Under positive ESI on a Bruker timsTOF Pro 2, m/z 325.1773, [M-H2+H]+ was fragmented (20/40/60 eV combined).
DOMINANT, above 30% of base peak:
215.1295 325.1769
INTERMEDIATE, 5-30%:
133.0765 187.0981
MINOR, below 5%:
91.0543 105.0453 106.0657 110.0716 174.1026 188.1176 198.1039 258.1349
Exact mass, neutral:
326.1855
Possible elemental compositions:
C9H24ClFN10 (-0.4 ppm), C17H22N6O (+0.5 ppm), C15H32FO2PS (+3.7 ppm), C17H27FN2OS (+8.8 ppm); 32 CHNOPSFCl formulas within 10 ppm
So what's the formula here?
C17H22N6O
Precursor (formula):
C17H21N6O+
Molecular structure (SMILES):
Cc1nnc(N2CC3CCCC3(c3nnc(C4CC4)o3)C2)nc1C
